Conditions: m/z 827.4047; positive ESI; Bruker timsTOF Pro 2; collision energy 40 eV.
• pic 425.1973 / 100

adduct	[2M+Na]+
formula	C21H27FN4O3
